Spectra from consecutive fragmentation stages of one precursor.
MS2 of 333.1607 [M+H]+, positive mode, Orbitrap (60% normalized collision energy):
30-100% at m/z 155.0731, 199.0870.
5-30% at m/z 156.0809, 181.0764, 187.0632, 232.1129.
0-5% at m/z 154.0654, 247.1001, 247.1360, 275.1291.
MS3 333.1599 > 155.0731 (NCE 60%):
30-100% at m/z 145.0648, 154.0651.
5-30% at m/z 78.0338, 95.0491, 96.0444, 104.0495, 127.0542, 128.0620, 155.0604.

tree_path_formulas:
C21H21N2O2+ -(C10H12NO2)-> C11H9N+
formula: C21H20N2O2
smiles: COc1cccc(C(C)NC(=O)c2ccc(-c3ccncc3)cc2)c1
name: ROCK inhibitor-2
